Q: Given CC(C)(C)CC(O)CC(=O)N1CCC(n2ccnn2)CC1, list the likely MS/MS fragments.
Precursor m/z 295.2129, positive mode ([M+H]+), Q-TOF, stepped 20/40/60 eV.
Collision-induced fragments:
83.0863	4 = C6H11+
84.0813	47 = C5H10N+
97.0401	3
97.1018	4 = C7H13+
110.0607	5 = C6H8NO+
152.1074	6 = C9H14NO+
153.1137	9 = C7H13N4+
166.1228	4 = C10H16NO+
208.1699	44 = C13H22NO+
221.1399	5 = C11H17N4O+
226.1801	5 = C13H24NO2+
277.2026	100 = C15H25N4O+
295.2131	22 = C15H27N4O2+
